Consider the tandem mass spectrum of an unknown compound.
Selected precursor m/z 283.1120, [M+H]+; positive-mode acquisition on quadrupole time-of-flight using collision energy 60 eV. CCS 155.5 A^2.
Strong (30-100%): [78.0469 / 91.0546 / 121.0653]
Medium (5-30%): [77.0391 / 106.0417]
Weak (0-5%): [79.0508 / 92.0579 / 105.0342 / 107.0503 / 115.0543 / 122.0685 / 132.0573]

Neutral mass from [M+H]+: 283.1120 - 1.0073 = 282.1047 Da.
Accurate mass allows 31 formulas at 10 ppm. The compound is C13H18N2O3S (+3.2 ppm, 6 rings plus double bonds).
Product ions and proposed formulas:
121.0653 C8H9O+, loss of C5H10N2O2S
106.0417 C7H6O+, loss of C6H13N2O2S
91.0546 C7H7+, loss of C6H12N2O3S; benzyl/tropylium
78.0469 C6H6+, loss of C7H13N2O3S
77.0391 C6H5+, loss of C7H14N2O3S; phenyl
So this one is 1-(2-{[(3-methoxyphenyl)methyl]sulfanyl}propanoyl)-3-methylurea, C13H18N2O3S, with SMILES CNC(=O)NC(=O)C(C)SCc1cccc(OC)c1.
